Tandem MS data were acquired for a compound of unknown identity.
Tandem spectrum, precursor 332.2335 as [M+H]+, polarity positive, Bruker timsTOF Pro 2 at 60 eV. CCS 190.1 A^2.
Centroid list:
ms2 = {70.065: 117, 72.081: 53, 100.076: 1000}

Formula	C19H29N3O2
Smiles	O=C(CN1CCOCC1)N1CCN(CCCc2ccccc2)CC1
Name	2-(morpholin-4-yl)-1-[4-(3-phenylpropyl)piperazin-1-yl]ethan-1-one
